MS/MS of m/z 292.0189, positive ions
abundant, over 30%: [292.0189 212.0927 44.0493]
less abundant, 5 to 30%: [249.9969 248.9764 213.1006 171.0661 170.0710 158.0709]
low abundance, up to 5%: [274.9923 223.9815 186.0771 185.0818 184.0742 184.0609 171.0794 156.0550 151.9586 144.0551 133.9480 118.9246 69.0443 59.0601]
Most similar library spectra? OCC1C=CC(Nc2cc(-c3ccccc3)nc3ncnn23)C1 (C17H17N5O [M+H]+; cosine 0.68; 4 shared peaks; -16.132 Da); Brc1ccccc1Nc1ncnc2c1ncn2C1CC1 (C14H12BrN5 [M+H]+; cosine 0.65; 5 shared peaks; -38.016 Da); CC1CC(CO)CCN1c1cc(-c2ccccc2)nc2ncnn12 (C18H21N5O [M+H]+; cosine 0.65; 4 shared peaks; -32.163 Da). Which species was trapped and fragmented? [M+H]+. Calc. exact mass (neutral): 291.0120. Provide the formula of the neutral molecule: C11H10BrN5. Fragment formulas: 248.9764 C9H6BrN4+, 213.1006 C11H11N5+, 212.0927 C11H10N5+, 186.0771 C9H8N5+, 171.0661 C9H7N4+, 44.0493 C2H6N+. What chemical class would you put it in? Organoheterocyclic compounds > Diazanaphthalenes > Benzodiazines. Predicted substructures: aniline nitrogen; guanidine; benzene ring; aryl bromide. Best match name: brimonidine. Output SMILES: Brc1c(NC2=NCCN2)ccc2nccnc12. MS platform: Orbitrap ID-X. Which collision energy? 45% (normalized).
